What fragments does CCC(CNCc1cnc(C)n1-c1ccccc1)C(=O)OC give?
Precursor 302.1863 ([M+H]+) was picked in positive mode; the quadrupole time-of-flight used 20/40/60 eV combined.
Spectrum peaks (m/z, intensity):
idx	Ion m/z	relative abundance	Annotation
1	91.0544	0.24
2	103.0544	0.03
3	117.0574	0.13
4	118.0652	0.28
5	130.0654	0.07
6	159.0921	0.83	C10H11N2+
7	171.0920	0.45	C11H11N2+
8	302.1872	1.00	C17H24N3O2+
CCS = 172.2
